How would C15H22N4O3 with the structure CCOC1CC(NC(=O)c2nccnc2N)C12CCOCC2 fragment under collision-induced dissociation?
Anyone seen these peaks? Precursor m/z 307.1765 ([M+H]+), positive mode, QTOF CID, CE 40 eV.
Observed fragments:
77.0385 | 12 (C6H5+); 79.0543 | 8 (C6H7+); 81.0704 | 4 (C6H9+); 91.0543 | 12 (C7H7+); 93.0700 | 21 (C7H9+); 94.0401 | 100 (C4H4N3+); 95.0859 | 10 (C7H11+); 96.0561 | 5 (C4H6N3+); 97.0646 | 4 (C6H9O+); 105.0703 | 8 (C8H9+); 122.0351 | 61 (C5H4N3O+); 122.0967 | 2 (C8H12N+); 123.0808 | 8 (C8H11O+); 139.0619 | 3 (C5H7N4O+); 140.1079 | 7 (C8H14NO+); 147.0667 | 2 (C7H7N4+); 148.0509 | 3 (C7H6N3O+); 150.0542 | 3; 151.0621 | 18 (C6H7N4O+); 165.0776 | 23 (C7H9N4O+)
CCS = 183.6
